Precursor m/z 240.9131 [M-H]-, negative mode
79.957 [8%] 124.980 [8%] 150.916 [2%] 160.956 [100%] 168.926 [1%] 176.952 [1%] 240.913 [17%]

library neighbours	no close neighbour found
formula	C6H4Cl2O4S
fragments	160.956 C6H3Cl2O-, 124.980 C6H2ClO-, 79.957 O3S-
class	Benzenesulfonic acids and derivatives
smiles	O=S(=O)(O)c1cc(Cl)cc(Cl)c1O
instrument	Orbitrap ID-X
collision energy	NCE 45%
